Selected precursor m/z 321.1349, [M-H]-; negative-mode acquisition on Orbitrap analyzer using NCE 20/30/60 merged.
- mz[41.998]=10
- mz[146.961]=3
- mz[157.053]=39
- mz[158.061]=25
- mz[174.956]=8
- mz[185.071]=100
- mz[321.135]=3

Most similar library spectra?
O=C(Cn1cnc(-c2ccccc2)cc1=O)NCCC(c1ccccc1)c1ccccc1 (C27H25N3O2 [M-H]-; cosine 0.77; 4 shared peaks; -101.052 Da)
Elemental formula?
C18H18N4O2
Main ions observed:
185.071 C11H9N2O-; 41.998 CNO-
Hydrogen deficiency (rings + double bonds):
12
Top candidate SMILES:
O=C(Cn1cc(-c2ccccc2)ncc1=O)NCCn1cccc1
